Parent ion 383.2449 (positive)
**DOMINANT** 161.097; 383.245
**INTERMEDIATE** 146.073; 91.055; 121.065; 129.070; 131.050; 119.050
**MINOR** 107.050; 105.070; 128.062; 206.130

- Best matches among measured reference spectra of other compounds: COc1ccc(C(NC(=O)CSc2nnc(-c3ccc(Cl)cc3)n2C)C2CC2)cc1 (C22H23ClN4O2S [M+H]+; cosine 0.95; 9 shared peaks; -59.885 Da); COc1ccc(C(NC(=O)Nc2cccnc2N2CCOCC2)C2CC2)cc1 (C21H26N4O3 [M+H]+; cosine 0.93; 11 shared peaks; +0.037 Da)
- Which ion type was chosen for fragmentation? [M+H]+
- Formula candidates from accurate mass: C22H30N4O2 (+2.0 ppm), C20H35N2O3P (-2.4 ppm), C17H28F2N8 (-7.5 ppm); 43 CHNOPSFCl formulas within 10 ppm
- Molecular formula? C22H30N4O2
- Hallmark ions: 91.055 = benzyl/tropylium
- Total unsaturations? 10
- Which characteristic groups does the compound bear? methoxy, urea, benzene ring, imidazole
- Structure, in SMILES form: Cn1c(C(C)C)nc2c1CCN(C(=O)NC(c1ccc(OC)cc1)C1CC1)C2
- Instrument: Bruker timsTOF Pro 2
- Which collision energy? 20/40/60 eV combined
- Collision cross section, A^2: 193.3
